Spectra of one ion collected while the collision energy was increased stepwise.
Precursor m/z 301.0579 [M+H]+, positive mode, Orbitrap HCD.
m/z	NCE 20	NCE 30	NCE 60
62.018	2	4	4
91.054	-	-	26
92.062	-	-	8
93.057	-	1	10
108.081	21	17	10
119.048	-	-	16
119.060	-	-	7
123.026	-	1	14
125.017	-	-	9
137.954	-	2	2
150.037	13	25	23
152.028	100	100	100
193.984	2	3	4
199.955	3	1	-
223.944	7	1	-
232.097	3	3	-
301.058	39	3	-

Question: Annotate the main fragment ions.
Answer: 152.028 C6H6N3S+, 150.037 C8H8NS+, 108.081 C7H10N+, 91.054 C7H7+
Question: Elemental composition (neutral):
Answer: C14H12N4S2
Question: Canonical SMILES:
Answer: Cc1ccc(NC(=S)Nc2ccc3nsnc3c2)cc1
